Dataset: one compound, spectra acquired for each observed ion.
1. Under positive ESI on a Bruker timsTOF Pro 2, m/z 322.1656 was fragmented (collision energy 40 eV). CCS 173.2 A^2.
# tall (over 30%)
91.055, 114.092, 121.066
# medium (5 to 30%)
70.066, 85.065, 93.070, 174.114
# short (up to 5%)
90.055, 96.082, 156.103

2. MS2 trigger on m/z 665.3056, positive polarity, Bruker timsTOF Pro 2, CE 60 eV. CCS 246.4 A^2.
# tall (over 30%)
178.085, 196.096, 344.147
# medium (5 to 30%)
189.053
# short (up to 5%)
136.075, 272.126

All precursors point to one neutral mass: 321.1583 from 322.1656 as [M+H]+, 321.1582 from 665.3056 as [2M+Na]+.
FORMULA: C17H23NO5
FRAGMENTS: from the [M+H]+ precursor, 174.114 C8H16NO3+, 121.066 C8H9O+, 114.092 C6H12NO+, 91.055 C7H7+, 85.065 C5H9O+
SMILES: COc1ccccc1CC(=O)N(CCC(=O)O)CC1CCCO1
NAME: 3-[2-(2-methoxyphenyl)-N-[(oxolan-2-yl)methyl]acetamido]propanoic acid
